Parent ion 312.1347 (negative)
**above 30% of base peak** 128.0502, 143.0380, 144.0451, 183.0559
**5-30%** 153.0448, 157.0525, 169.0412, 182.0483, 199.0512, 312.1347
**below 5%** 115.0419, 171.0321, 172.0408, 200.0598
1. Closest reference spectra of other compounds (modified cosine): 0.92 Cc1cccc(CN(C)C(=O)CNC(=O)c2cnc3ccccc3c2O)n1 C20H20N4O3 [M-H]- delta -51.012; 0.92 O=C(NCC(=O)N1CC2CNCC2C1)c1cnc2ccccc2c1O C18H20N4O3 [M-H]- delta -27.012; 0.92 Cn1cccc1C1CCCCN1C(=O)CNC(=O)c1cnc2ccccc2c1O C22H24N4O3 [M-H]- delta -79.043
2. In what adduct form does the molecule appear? [M-H]-
3. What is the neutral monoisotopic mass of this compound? 313.1426
4. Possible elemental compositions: C17H19N3O3 (-2.1 ppm), C9H20FN5O6 (+7.1 ppm), C14H26ClF2NS (-7.3 ppm); 34 CHNOPSFCl formulas within 10 ppm
5. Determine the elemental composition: C17H19N3O3
6. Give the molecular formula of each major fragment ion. 183.0559 C11H7N2O-, 144.0451 C9H6NO-, 128.0502 C9H6N-
7. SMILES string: C(=O)(CNC(=O)c1c[nH]c2ccccc2c1=O)N1CCC(C)C1
8. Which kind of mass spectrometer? Bruker timsTOF Pro 2
9. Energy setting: 40 eV
10. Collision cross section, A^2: 187.4
